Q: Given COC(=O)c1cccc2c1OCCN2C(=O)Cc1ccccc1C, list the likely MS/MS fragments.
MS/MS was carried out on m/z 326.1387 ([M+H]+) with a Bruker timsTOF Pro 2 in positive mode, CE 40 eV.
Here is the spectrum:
>30% | 162.056 [C9H8NO2+], 105.070 [C8H9+]
5-30% | 135.068 [C8H9NO+], 134.060 [C8H8NO+], 106.065 [C7H8N+], 79.055 [C6H7+], 77.039 [C6H5+]
<5% | 294.113 [C18H16NO3+]
